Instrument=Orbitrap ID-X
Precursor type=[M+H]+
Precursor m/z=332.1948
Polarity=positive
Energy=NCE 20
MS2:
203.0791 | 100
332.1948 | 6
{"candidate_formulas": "C16H24F3N3O (+1.1 ppm), C11H22FN9O2 (-1.6 ppm), C14H21N9O (+1.9 ppm), C13H26ClN7O (-3.7 ppm); 12 CHNOPSFCl formulas within 5 ppm", "formula": "C16H24F3N3O", "smiles": "CC1(C)CC(NCc2nc(C(F)(F)F)n3c2CCCC3)CCO1"}
